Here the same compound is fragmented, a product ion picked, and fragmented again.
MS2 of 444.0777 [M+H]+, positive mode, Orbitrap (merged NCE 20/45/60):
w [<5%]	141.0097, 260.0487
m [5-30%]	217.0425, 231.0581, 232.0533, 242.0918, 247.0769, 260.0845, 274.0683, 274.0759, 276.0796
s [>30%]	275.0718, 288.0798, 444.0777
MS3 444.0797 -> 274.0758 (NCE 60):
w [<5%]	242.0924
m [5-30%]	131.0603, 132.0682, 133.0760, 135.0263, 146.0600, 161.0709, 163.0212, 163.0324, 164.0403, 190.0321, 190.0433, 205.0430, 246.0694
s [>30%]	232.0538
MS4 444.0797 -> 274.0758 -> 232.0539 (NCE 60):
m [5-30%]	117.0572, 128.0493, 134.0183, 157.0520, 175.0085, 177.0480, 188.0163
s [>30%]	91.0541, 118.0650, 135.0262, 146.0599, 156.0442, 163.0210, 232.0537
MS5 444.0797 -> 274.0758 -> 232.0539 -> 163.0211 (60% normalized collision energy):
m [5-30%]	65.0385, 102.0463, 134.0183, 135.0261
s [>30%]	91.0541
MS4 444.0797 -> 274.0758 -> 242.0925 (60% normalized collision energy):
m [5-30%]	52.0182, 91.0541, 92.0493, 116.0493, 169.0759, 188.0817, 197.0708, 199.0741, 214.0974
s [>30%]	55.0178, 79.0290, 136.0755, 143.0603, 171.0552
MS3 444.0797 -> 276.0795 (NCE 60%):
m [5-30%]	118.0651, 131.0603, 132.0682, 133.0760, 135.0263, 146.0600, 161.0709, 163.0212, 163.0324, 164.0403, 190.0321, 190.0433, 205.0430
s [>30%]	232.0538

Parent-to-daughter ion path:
C21H19ClN3O4S+ -(C8H5ClO2)-> C13H14N3O2S+
Q: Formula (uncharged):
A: C21H18ClN3O4S
Q: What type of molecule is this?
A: Benzoxazines / Benzoxazinones
Q: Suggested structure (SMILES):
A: Cc1sc(NC(=O)COc2ccc(Cl)cc2)nc1-c1ccc2c(c1)NC(=O)C(C)O2
